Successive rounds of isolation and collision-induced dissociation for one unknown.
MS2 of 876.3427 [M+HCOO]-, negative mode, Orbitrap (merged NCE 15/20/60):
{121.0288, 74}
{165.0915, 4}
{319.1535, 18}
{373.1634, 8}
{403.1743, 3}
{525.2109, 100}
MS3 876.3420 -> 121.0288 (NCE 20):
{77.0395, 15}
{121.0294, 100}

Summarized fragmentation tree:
C46H54NO16- -(C39H49NO14)-> C7H5O2-
FORMULA: C45H53NO14
NAME: Cephalomannine
SMILES: CC=C(C)C(=O)NC(c1ccccc1)C(O)C(=O)OC1CC2(O)C(OC(=O)c3ccccc3)C3C4(OC(C)=O)COC4CC(O)C3(C)C(=O)C(OC(C)=O)C(=C1C)C2(C)C
